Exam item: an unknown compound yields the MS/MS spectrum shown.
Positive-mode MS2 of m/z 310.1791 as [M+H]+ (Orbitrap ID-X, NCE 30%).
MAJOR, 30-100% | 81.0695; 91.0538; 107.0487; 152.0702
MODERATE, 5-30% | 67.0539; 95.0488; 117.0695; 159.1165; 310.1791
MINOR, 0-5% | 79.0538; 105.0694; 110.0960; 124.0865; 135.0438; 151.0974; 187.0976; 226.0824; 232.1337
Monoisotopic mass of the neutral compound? 309.1729. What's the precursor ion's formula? C20H24NO2+. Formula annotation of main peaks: 152.0702 C8H10NO2+, 107.0487 C7H7O+, 91.0538 C7H7+. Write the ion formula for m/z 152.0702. C8H10NO2+. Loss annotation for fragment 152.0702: C12H14. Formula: C20H23NO2. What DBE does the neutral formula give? 10. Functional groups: amide, benzene ring. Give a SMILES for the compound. O=C(COc1ccccc1)NCC1(c2ccccc2)CCCC1.
